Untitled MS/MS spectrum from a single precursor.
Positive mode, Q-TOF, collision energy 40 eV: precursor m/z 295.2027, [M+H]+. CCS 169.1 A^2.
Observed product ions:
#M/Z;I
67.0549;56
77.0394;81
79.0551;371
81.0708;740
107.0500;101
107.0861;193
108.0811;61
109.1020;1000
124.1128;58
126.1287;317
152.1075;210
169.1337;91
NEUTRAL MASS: 294.1943
PRECURSOR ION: C16H27N2O3+
FRAGMENTS: 109.1020 C8H13+, 81.0708 C6H9+, 79.0551 C6H7+
FORMULA: C16H26N2O3
RDBE: 5
GROUPS: carboxylic acid; amide; primary amine
SMILES: NCC1CCC(CNC(=O)C2(C(=O)O)CC=CCC2)CC1
